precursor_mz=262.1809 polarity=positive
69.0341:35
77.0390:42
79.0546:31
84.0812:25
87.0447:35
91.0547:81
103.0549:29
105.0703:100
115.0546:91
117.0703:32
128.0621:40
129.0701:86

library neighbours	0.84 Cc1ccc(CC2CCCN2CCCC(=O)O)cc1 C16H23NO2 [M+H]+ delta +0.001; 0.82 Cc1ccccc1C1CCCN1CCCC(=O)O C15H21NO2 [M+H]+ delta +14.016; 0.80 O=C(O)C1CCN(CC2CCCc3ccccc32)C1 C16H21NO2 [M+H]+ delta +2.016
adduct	[M+H]+
candidate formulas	C9H23N7S (+0.2 ppm), C13H24FNO3 (-1.5 ppm), C16H23NO2 (+2.9 ppm), C11H24ClN5 (+6.1 ppm), C9H20FN7O (+8.8 ppm)
formula	C16H23NO2
precursor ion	C16H24NO2+
rdbe	6
smiles	Cc1ccccc1C1CC(C)N(CCCC(=O)O)C1
instrument	Bruker timsTOF Pro 2
collision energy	60 eV
ccs	163.9
